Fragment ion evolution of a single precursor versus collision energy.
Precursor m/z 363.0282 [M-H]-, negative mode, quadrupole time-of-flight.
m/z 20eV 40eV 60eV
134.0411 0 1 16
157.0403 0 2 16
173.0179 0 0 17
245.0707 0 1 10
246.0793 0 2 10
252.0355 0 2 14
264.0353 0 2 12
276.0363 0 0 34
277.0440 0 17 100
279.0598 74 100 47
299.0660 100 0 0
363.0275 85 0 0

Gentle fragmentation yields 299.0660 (C16H12FN2OS-) as the main ion, while stronger fragmentation makes 277.0440 (C16H9N2OS-) the main ion.
- Assign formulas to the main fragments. 299.0660 C16H12FN2OS-; 279.0598 C16H11N2OS-; 277.0440 C16H9N2OS-; 173.0179 C9H5N2S-
- State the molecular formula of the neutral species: C16H13FN2O3S2
- Give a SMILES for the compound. Fc1ccccc1Cc1nc2sc3c(c2c(=O)[nH]1)CCS(=O)(=O)C3
